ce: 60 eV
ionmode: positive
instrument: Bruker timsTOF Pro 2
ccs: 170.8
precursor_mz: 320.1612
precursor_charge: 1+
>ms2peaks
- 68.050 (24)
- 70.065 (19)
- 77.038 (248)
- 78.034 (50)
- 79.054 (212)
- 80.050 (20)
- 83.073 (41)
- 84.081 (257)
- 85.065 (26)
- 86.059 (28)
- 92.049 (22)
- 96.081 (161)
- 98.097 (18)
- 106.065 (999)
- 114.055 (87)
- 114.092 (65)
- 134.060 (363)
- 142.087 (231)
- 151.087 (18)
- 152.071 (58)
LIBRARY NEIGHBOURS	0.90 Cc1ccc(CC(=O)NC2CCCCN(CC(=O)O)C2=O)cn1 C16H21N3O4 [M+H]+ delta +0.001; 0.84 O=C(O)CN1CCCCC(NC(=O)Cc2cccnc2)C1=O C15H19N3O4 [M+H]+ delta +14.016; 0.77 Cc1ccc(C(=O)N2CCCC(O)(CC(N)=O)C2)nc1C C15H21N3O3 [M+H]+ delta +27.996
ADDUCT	[M+H]+
FORMULA	C16H21N3O4
FRAGMENTS	142.087 C7H12NO2+, 134.060 C8H8NO+, 106.065 C7H8N+, 84.081 C5H10N+, 77.038 C6H5+
SMILES	c1cc(C)c(CC(=O)NC2CCCCN(CC(=O)O)C2=O)cn1
